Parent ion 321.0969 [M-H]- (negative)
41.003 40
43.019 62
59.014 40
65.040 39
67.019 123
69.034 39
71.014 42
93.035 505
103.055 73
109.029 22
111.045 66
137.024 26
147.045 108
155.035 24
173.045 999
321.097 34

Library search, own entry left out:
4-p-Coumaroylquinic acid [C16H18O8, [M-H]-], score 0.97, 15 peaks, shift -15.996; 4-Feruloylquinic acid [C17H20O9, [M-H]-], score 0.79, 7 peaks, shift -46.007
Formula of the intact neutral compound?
C16H18O7
Molecule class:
Organic oxygen compounds / Organooxygen compounds
Classification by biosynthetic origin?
Shikimates and Phenylpropanoids > Phenylpropanoids (C6-C3)
Name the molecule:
4-O-Cinnamoylquinic acid
Deduced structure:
O=C(C=Cc1ccccc1)OC1C(O)CC(O)(C(=O)O)CC1O
Anyone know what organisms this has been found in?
Viscum coloratum, Viscum articulatum
Which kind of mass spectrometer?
Orbitrap ID-X, MSn scans merged into one pseudo-MS2
Energy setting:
stepped or merged NCE 20/30/40/60
